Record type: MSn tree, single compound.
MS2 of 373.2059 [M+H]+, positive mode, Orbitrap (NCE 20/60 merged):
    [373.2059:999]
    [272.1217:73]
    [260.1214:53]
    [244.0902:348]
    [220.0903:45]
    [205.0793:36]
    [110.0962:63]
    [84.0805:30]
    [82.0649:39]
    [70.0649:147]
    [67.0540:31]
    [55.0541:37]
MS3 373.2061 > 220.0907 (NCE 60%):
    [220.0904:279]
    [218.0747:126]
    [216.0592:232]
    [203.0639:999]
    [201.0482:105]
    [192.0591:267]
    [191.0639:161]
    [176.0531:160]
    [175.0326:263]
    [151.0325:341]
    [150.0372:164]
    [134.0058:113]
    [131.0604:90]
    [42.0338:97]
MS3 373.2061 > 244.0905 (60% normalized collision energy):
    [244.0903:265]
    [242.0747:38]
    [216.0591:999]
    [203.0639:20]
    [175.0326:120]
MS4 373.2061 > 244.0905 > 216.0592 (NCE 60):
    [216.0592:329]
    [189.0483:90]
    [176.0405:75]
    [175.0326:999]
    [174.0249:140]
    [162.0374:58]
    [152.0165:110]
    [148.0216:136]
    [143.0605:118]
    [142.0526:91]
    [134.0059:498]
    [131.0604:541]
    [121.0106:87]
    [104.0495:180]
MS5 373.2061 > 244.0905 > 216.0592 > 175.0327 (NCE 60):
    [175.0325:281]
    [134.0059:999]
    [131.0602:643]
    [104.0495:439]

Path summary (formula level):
C20H29N4OS+ -(C9H15NO)-> C11H14N3S+
C20H29N4OS+ -(C7H15NO)-> C13H14N3S+ -(C2H4)-> C11H10N3S+ -(C2H3N)-> C9H7N2S+
Formula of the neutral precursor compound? C20H28N4OS
Write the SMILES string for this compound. C1COCCC1N1CCC(Nc2nc(C)nc3sc4c(c23)CCCC4)C1
